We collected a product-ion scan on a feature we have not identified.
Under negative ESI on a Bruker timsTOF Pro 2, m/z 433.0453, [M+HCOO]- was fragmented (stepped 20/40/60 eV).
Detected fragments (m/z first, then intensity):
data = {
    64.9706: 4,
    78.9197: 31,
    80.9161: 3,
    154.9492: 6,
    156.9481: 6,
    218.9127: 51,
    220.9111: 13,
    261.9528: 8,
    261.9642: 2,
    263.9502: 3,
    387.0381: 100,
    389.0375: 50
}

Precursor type [M+HCOO]-; M(neutral) = 433.0453 - 44.9982 = 388.0471 Da.
The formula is C15H21BrN2O3S (+3.8 ppm, RDBE 6).
The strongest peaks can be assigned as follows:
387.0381 C15H20BrN2O3S-, loss of formic acid from the adduct (CH2O2)
261.9528 C8H9BrNO2S-, loss of C8H13NO3
218.9127 C6H4BrO2S-, loss of C10H18N2O3
154.9492 C6H4Br-, loss of C10H18N2O5S
78.9197 Br-, loss of C16H22N2O5S; bromide
64.9706 HO2S-, loss of C16H21BrN2O3
Annotated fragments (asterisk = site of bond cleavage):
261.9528 *c1ccc(Br)c(S(=O)(=O)N(C)C)c1
218.9127 *c1ccc(Br)c(S(*)(=O)=O)c1
154.9492 *c1ccc(Br)c(*)c1
This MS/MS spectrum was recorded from CN(C)S(=O)(=O)c1cc(C(=O)NC2CCCCC2)ccc1Br, which has the formula C15H21BrN2O3S.
